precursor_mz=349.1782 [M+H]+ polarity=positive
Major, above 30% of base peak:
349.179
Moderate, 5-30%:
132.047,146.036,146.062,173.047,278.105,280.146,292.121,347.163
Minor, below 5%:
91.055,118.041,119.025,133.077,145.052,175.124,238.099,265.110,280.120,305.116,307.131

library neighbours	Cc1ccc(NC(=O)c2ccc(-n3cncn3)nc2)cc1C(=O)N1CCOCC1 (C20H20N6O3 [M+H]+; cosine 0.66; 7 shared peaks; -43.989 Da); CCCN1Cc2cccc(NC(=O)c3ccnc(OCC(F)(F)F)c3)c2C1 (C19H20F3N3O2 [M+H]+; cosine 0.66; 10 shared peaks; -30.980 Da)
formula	C19H20N6O
neutral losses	C3H6 (propene) to 307.131
groups	amide; tertiary amine; benzene ring; pyridine
smiles	CCCN1Cc2cccc(NC(=O)c3ccc(-n4cncn4)nc3)c2C1
instrument	Bruker timsTOF Pro 2
collision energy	20/40/60 eV combined
ccs	194.3
